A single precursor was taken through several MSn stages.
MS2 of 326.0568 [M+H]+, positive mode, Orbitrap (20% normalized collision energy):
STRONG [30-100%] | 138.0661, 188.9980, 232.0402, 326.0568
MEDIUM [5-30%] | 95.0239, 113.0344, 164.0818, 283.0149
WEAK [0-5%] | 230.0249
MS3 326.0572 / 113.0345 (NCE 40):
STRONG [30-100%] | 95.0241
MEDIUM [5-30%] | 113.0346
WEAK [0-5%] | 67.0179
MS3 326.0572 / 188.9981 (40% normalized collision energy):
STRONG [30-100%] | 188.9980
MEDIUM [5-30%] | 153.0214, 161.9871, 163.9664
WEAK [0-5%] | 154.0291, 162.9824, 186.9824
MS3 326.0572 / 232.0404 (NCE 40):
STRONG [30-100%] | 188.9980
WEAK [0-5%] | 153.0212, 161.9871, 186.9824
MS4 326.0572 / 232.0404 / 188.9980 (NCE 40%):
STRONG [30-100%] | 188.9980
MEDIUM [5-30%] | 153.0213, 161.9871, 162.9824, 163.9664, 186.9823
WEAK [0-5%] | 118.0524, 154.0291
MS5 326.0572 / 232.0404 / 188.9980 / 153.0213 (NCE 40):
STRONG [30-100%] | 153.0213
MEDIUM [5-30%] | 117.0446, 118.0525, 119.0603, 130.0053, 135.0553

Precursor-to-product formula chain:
C13H14Cl2N5O+, minus C6H7N3O gives C7H7Cl2N2+
C13H14Cl2N5O+, minus C4H2N2O gives C9H12Cl2N3+, minus C2H5N gives C7H7Cl2N2+, minus ClH gives C7H6ClN2+
Formula	C13H13Cl2N5O
Smiles	c1c(Cl)cnc(N2CCN(C(=O)c3ccn[nH]3)CC2)c1Cl
